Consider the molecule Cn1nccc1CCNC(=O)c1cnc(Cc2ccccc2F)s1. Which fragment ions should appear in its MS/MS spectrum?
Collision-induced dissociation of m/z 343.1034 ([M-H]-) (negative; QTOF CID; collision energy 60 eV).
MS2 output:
* 134.0415 <100>
* 114.0349 <15>
* 171.0144 <8>
* 172.0232 <8> C10H6NS-
* 192.0295 <3> C10H7FNS-
* 157.0409 <3>
* 183.0567 <2>
Ion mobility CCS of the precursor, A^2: 188.4
